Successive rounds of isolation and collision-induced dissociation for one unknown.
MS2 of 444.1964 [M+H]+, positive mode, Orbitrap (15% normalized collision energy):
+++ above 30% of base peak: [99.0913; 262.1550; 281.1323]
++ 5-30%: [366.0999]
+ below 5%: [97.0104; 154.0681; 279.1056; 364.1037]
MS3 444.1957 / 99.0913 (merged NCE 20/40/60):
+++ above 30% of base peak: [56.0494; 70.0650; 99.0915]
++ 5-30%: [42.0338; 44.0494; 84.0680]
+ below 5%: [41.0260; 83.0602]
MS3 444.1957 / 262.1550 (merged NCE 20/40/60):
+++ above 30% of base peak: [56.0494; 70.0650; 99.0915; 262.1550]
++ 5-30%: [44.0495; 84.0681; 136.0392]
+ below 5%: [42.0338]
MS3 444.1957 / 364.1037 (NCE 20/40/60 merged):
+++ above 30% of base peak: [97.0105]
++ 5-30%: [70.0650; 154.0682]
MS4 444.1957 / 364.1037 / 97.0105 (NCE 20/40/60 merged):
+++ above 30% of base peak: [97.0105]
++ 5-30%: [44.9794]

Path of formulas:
C21H24F2N7O2+, minus C16H13F2N5O2 gives C5H11N2+
C21H24F2N7O2+, minus C7H4F2N4 gives C14H20N3O2+
formula: C21H23F2N7O2
smiles: CCOc1ccccc1NC(=O)N1CCN(Cc2nnnn2-c2ccc(F)c(F)c2)CC1
